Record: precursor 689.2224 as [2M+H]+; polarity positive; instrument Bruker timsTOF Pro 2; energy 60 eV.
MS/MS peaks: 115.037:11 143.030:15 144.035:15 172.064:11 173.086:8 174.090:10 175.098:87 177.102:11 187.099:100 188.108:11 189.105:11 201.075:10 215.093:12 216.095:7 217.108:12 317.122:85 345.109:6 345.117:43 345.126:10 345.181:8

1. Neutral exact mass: 344.1085
2. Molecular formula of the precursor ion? C34H29F4N8O4+
3. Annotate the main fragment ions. 217.108 C11H13N4O+, 215.093 C11H11N4O+
4. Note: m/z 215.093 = C11H11N4O+
5. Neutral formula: C17H14F2N4O2
6. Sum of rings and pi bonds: 12
7. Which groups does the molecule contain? amide; benzene ring; aryl fluoride
8. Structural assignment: Cn1cnnc1-c1ccccc1NC(=O)COc1ccc(F)cc1F
